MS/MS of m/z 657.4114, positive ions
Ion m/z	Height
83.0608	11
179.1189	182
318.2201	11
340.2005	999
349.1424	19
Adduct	[2M+Na]+
Neutral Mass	317.2103
Formula	C18H27N3O2
Groups	phenol, aniline nitrogen, urea, benzene ring, piperazine
Smiles	C1CN(c2cccc(O)c2)CCN1C(=O)NC1CCCC1(C)C
Instrument	Bruker timsTOF Pro 2
Collision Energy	40 eV
Ccs	263.1
